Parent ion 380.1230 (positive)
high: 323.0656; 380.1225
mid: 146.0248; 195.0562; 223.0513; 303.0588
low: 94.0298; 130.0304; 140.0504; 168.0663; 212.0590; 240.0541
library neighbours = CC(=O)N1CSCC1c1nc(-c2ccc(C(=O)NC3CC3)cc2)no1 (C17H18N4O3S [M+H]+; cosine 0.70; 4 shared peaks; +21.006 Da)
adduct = [M+H]+
candidate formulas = C14H18N7O4P (-0.2 ppm), C18H19F2N3O2S (-2.3 ppm), C18H16F3N3O3 (+3.6 ppm), C13H25ClF3N3S2 (+7.0 ppm), C15H17N5O7 (+7.7 ppm); 127 CHNOPSFCl formulas within 10 ppm
formula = C18H16F3N3O3
precursor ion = C18H17F3N3O3+
fragments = 323.0656 C15H10F3N2O3+, 303.0588 C15H9F2N2O3+, 140.0504 C7H7FNO+
smiles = O=C(Nc1ccccc1C(=O)NC1CC1)c1ccnc(OCC(F)(F)F)c1
instrument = Bruker timsTOF Pro 2
collision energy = stepped 20/40/60 eV
